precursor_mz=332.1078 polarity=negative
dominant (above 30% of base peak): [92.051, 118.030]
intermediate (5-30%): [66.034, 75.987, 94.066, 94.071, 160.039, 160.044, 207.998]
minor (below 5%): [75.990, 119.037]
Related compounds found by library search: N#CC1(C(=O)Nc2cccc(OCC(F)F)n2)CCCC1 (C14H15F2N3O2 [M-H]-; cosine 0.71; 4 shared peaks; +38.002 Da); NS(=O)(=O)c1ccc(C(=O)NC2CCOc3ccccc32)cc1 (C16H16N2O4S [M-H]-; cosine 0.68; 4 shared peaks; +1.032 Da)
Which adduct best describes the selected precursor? [M-H]-
Calculate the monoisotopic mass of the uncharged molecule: 333.1147
From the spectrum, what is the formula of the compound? C16H19N3O3S
Any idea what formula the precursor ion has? C16H18N3O3S-
Precursor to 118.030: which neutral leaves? C9H14N2O2S
Structural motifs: amide, nitrile, benzene ring
Output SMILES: CS(C)(=O)=NC(=O)c1ccc(NC(=O)C2(C#N)CCCC2)cc1
Which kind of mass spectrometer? Bruker timsTOF Pro 2
Energy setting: 60 eV
Collision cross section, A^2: 190.7
